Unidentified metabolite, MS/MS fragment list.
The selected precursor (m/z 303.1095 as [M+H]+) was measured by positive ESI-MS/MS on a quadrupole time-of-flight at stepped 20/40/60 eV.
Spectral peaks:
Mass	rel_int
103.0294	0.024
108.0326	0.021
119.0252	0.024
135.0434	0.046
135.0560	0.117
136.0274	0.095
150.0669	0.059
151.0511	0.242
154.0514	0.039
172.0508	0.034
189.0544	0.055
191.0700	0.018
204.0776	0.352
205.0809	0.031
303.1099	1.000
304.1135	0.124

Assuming [M+H]+, what neutral mass results? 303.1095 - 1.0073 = 302.1022 Da.
Of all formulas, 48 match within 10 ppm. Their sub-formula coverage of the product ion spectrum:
C11H15FN4O5 -1.4 ppm, 54%
C14H14N4O4 +2.4 ppm, 88%
C12H19N2O5P -3.1 ppm, 47%
C9H15ClN8O2 +5.2 ppm, 85%
C12H11FN8O -5.8 ppm, 53%
Rather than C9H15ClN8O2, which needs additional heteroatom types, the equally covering C14H14N4O4 is selected (+2.4 ppm, RDBE 10).
Assign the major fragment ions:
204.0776 C10H10N3O2+, loss of C4H5NO2
172.0508 C9H6N3O+, loss of C5H9NO3
151.0511 C7H7N2O2+, loss of C7H8N2O2
150.0669 C7H8N3O+, loss of C7H7NO3
136.0274 C6H4N2O2+, loss of C8H11N2O2
Our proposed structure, COc1ccc(-c2noc(CCN3C(=O)CCC3=O)n2)cn1, matches the formula C14H14N4O4.
